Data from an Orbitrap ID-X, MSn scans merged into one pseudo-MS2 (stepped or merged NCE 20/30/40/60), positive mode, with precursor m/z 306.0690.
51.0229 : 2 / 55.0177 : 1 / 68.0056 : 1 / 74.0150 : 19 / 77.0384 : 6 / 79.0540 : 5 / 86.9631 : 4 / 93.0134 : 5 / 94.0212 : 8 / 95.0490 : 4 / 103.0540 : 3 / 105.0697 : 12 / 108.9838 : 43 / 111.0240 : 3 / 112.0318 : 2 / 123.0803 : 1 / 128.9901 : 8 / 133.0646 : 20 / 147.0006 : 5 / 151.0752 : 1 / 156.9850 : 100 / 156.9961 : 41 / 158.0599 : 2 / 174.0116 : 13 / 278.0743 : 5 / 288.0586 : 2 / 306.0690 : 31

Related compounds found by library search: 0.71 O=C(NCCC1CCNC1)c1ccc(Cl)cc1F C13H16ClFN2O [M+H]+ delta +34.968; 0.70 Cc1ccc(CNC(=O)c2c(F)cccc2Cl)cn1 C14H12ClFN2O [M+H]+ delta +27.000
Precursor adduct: [M+H-H2O]+
Calculate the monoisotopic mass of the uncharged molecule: 323.0724
Give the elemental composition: C16H15ClFNO3
In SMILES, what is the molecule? O=C(NCC1(O)CCCc2occc21)c1c(F)cccc1Cl
